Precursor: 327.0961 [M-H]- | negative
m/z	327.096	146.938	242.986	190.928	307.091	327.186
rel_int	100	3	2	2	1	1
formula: C15H15F3N2O3
groups: amide; lactam; phenol; benzene ring; piperazine; trifluoromethyl
smiles: O=C(c1cc(O)ccc1C(F)(F)F)N1CCN(C2CC2)C(=O)C1
instrument: Orbitrap ID-X
collision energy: 20% (normalized)
